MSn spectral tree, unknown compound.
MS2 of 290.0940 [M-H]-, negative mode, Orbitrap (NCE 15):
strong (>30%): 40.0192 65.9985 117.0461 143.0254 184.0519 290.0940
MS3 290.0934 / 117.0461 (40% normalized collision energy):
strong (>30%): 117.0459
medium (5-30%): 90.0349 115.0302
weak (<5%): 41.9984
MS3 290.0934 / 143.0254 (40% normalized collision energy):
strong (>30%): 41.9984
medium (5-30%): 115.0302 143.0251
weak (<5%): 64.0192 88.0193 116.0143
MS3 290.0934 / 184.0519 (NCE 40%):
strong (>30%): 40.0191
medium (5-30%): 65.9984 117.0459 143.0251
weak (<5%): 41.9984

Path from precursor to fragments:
C17H12N3O2-, minus C10H7NO2 gives C7H5N2-
C17H12N3O2-, minus C9H9NO gives C8H3N2O-
C17H12N3O2-, minus C7H6O gives C10H6N3O-
Formula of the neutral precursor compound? C17H13N3O2
Propose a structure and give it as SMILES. N#Cc1cccc(NC(=O)C2=NOC(c3ccccc3)C2)c1
